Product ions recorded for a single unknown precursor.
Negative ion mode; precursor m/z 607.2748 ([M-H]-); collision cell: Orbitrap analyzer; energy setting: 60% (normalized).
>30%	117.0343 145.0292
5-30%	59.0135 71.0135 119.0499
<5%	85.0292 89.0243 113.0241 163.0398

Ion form [M-H]-; neutral M computed as 607.2748 + 1.0073 = 608.2821.
Tolerance 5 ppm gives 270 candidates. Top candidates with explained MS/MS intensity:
C36H40N4O3S -0.1 ppm, 100%
C30H39F3N4O6 -0.2 ppm, 100%
C28H36N10O6 +0.2 ppm, 100%
C37H46Cl2O3 -0.5 ppm, 100%
C31H44O12 -2.0 ppm, 100%
Candidate C31H44O12 preferred (-2.0 ppm, RDBE 10); candidates such as C28H36N10O6 achieve the same coverage only with more heteroatom kinds.
Reading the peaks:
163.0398 C9H7O3-, loss of C22H36O9; coumarate
145.0292 C9H5O2-, loss of C22H38O10
119.0499 C8H7O-, loss of C23H36O11
117.0343 C8H5O-, loss of C23H38O11
113.0241 C5H5O3-, loss of C26H38O9; hexuronic-acid or hexose ring fragment
85.0292 C4H5O2-, loss of C27H38O10
71.0135 C3H3O2-, loss of C28H40O10
59.0135 C2H3O2-, loss of C29H40O10; acetate or sugar cross-ring ion
Class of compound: Lipids and lipid-like molecules > Prenol lipids > Terpene glycosides
Literature-reported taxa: Ligustrum robustum, Ligustrum pricei
The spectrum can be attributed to ligurobustoside C, C31H44O12, CC(C)=CCCC(C)=CCOC1OC(CO)C(OC(=O)C=Cc2ccc(O)cc2)C(OC2OC(C)C(O)C(O)C2O)C1O.
